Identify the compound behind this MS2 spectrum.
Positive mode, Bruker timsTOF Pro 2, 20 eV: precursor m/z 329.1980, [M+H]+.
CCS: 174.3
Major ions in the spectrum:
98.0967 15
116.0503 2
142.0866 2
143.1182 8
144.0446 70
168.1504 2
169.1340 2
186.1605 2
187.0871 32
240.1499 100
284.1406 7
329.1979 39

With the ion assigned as [M+H]+, the free molecule has mass 329.1980 - 1.0073 = 328.1907.
How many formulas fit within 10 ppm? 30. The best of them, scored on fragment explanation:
C9H26FN8O2P +2.1 ppm, 70%
C18H24N4O2 +2.4 ppm, 98%
C10H28N6O4S +4.4 ppm, 52%
C13H24F4N4O +6.4 ppm, 52%
C11H21FN10O +7.1 ppm, 52%
Top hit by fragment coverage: C18H24N4O2 [+2.4 ppm, RDBE 9]
Given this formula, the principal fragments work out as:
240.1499 C15H18N3+, loss of C3H7NO2
187.0871 C11H11N2O+, loss of C7H14N2O
144.0446 C9H6NO+, loss of C9H19N3O
143.1182 C7H15N2O+, loss of C11H10N2O
98.0967 C6H12N+, loss of C12H13N3O2
These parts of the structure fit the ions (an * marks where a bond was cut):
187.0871 *CCN(*)C(=O)c1cccc2cc[nH]c12
144.0446 *C(=O)c1cccc2cc[nH]c12
143.1182 *N(CC(*)(C)C)C(=O)N(C)C
This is 4-(1H-indole-7-carbonyl)-N,N,3,3-tetramethylpiperazine-1-carboxamide (C18H24N4O2): c1c[nH]c2c(C(=O)N3CCN(C(=O)N(C)C)CC3(C)C)cccc12
